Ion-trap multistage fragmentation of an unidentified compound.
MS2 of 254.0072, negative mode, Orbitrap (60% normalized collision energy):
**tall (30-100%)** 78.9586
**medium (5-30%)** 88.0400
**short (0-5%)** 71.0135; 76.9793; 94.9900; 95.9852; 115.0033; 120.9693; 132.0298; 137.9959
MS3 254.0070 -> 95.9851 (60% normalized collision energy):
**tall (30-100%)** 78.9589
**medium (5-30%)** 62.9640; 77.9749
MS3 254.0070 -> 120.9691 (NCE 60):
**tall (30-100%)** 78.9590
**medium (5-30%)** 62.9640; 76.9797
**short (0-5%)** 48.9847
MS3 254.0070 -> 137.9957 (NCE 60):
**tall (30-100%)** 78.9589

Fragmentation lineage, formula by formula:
C6H9NO8P- -(C4H7NO4)-> C2H2O4P-
C6H9NO8P- -(C4H4O4)-> C2H5NO4P-
Q: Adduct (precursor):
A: [M-H]-
Q: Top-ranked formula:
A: C6H10NO8P
Q: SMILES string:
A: O=C(O)CC(NC(=O)CP(=O)(O)O)C(=O)O
Q: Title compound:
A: Sparfosic acid
